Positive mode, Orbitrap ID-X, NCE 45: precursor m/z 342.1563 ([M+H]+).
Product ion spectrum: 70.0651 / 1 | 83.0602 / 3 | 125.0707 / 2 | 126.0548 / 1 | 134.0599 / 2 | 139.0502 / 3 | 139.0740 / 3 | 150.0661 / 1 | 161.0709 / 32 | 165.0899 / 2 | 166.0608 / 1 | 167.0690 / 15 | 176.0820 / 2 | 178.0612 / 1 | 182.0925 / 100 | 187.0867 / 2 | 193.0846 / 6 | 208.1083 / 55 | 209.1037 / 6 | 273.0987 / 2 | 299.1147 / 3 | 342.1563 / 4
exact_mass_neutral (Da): 341.1488
Molecular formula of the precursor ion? C17H20N5O3+
For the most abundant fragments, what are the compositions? 299.1147 C15H15N4O3+, 209.1037 C9H13N4O2+, 208.1083 C10H14N3O2+, 193.0846 C9H11N3O2+, 182.0925 C8H12N3O2+, 167.0690 C7H9N3O2+, 161.0709 C9H9N2O+, 139.0740 C6H9N3O+
Write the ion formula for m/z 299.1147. C15H15N4O3+
What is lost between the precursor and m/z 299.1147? C2H5N
Chemical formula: C17H19N5O3
Anyone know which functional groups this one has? methoxy, aniline nitrogen, benzene ring, piperazine, pyrimidine
In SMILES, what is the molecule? COc1cc(OC)nc(N2CCN(c3nc4ccccc4o3)CC2)n1
